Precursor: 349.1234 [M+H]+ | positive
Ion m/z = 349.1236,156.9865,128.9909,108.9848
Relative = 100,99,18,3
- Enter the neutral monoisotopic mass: 348.1153
- Provide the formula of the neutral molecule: C17H18ClFN4O
- Annotate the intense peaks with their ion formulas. 156.9865 C7H3ClFO+, 128.9909 C6H3ClF+
- Total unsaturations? 10
- Structural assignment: O=C(c1ccc(Cl)cc1F)N1CCC(c2nncn2C2CC2)CC1
- Instrument: Bruker timsTOF Pro 2
- Collision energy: 20/40/60 eV combined
- CCS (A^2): 179.3
